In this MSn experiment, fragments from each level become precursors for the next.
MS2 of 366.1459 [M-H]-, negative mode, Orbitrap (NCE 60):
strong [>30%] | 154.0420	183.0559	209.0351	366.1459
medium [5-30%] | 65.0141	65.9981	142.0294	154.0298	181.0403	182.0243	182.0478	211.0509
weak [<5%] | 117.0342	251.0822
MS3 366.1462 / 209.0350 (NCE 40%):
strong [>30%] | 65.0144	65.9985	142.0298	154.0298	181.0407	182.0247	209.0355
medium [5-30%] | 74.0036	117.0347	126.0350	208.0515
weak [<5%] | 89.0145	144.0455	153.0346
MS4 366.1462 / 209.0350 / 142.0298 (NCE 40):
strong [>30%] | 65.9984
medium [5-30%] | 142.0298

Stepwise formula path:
C20H20N3O4-, minus C8H15NO2 gives C12H5N2O2-
1. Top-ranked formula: C20H21N3O4
2. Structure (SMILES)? O=C(c1cn[nH]c1-c1cc2ccccc2o1)N1CCOC2(CCCOC2)C1
